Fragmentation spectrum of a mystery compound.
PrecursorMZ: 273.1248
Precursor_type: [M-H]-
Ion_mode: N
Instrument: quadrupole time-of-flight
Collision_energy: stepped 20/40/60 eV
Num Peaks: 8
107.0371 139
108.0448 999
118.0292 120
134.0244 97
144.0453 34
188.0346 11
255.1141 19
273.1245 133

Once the [M-H]- adduct is accounted for, M = 273.1248 + 1.0073 = 274.1321 Da.
Mass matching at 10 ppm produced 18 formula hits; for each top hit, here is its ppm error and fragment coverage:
C15H18N2O3 +1.2 ppm, 100%
C8H18N8OS -1.3 ppm, 98%
C9H19N6O2P +5.0 ppm, 98%
C8H15FN8O2 +6.8 ppm, 100%
C13H15FN6 -7.8 ppm, 91%
Parsimony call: C15H18N2O3 (+1.2 ppm, RDBE 8) beats C8H15FN8O2, which covers the fragments equally but needs more heteroatom kinds.
My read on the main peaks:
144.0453 C9H6NO-, loss of C6H11NO2
134.0244 C7H4NO2-, loss of C8H13NO
118.0292 C7H4NO-, loss of C8H13NO2
108.0448 C6H6NO-, loss of C9H11NO2
107.0371 C6H5NO-, loss of C9H12NO2
Which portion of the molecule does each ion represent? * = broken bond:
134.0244 *Oc1ccccc1NC(*)=O
118.0292 *C(=O)Nc1ccccc1*
108.0448 *Nc1ccccc1O*
107.0371 *Nc1ccccc1O*
This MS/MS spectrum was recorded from O1c2ccccc2NC(=O)C1CC(=O)NCC1(C)CC1, which has the formula C15H18N2O3.
